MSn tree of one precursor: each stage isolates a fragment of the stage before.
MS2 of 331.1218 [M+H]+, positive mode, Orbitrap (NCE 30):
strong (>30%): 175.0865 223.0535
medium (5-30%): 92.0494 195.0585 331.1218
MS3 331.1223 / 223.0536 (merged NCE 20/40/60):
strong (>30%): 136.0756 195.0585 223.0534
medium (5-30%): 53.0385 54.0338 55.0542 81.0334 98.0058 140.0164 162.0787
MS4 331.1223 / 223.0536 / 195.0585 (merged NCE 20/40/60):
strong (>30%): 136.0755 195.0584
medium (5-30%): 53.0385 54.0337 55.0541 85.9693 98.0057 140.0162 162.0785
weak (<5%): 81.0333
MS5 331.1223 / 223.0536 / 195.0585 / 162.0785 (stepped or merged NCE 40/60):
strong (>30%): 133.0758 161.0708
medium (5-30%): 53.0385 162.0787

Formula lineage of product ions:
C16H19N4O2S+, minus C6H8N2 gives C10H11N2O2S+, minus CO gives C9H11N2OS+, minus HS gives C9H10N2O+
- What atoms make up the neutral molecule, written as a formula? C16H18N4O2S
- Predicted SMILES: CCc1cc(=O)n2c(n1)SCC2CC(=O)NCc1ccncc1
